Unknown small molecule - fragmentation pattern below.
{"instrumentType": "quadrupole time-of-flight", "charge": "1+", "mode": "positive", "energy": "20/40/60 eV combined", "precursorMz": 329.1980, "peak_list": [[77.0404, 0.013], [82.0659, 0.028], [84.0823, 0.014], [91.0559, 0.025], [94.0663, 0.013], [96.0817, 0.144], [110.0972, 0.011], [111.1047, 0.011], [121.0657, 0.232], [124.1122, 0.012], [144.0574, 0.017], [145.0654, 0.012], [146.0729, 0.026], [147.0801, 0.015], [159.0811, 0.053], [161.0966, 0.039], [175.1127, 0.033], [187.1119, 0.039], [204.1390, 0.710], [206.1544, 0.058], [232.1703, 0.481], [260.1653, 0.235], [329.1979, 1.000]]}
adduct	[M+H]+
formula	C18H24N4O2
smiles	COc1ccc(CC2CCN(C(=O)C(C)n3cncn3)CC2)cc1
